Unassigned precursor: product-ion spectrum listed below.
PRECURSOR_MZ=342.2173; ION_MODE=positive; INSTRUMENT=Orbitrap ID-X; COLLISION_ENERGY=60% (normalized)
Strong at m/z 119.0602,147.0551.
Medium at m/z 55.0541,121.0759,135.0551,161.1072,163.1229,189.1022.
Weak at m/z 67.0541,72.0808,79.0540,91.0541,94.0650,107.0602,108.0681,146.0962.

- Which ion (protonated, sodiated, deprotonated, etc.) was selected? [M+H]+
- Formula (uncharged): C20H27N3O2
- Give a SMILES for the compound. O=C(Nc1ccccc1N1CCCC1)NC1C2CCOC2C12CCC2
